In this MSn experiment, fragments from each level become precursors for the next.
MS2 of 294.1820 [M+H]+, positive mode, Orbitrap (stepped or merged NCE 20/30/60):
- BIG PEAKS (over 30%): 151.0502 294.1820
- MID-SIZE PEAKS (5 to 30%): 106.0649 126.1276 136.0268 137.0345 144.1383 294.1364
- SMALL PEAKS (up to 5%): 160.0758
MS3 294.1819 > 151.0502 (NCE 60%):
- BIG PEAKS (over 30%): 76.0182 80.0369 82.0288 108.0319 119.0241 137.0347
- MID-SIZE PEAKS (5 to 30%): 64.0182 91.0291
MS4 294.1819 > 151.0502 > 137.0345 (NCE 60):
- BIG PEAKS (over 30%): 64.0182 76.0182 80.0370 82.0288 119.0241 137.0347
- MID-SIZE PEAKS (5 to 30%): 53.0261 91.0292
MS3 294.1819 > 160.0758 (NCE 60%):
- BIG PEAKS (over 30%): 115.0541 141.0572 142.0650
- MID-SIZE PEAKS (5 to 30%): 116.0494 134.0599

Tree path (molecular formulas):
C15H24N3O3+ -(C8H17NO)-> C7H7N2O2+ -(CH2)-> C6H5N2O2+
FORMULA	C15H23N3O3
SMILES	COc1cc(NC(=O)N2CCC(O)CC(C)(C)C2)ccn1
